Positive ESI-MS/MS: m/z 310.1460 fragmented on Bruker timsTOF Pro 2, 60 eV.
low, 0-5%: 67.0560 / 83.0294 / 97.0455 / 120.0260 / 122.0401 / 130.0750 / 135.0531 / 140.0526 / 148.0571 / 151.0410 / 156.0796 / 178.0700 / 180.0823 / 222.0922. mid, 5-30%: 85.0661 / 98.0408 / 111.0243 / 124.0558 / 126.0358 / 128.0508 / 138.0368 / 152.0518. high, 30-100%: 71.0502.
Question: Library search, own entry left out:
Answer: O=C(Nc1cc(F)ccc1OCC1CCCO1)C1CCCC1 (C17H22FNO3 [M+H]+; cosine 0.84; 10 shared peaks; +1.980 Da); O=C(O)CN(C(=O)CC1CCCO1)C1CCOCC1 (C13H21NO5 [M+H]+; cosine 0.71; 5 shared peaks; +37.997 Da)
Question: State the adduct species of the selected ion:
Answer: [M+H]+
Question: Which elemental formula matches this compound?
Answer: C16H20FNO4
Question: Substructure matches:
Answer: amide; benzene ring; aryl fluoride
Question: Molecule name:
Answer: N-{5-fluoro-2-[(oxolan-2-yl)methoxy]phenyl}oxolane-2-carboxamide
Question: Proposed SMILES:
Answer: O=C(Nc1cc(F)ccc1OCC1CCCO1)C1CCCO1
